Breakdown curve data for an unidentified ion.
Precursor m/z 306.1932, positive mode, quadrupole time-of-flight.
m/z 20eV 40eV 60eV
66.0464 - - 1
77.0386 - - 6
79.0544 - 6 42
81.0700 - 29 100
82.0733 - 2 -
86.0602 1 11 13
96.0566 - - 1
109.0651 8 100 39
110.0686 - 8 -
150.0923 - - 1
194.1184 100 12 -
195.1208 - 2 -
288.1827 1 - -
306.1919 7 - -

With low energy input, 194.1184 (C11H16NO2+) is the prominent product ion; with high energy input, 81.0700 (C6H9+) is.
Question: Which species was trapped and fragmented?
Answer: [M+H]+
Question: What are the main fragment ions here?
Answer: 194.1184 C11H16NO2+; 109.0651 C7H9O+; 86.0602 C4H8NO+; 81.0700 C6H9+; 79.0544 C6H7+
Question: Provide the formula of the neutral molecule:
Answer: C15H23N5O2
Question: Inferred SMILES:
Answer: Cc1n[nH]c(CNC(=O)C2CCCCC2N2CCCC2=O)n1
Question: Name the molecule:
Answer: rac-(1R,2S)-N-[(3-methyl-1H-1,2,4-triazol-5-yl)methyl]-2-(2-oxopyrrolidin-1-yl)cyclohexane-1-carboxamide
